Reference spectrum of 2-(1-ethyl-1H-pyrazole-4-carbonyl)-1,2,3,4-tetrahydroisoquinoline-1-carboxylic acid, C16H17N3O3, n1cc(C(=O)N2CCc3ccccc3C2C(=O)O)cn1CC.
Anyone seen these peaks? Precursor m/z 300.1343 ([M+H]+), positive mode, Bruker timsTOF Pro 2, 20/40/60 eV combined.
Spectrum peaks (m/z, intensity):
95.0250	63	C4H3N2O+
123.0563	100	C6H7N2O+
132.0819	23	C9H10N+
254.1292	4	C15H16N3O+
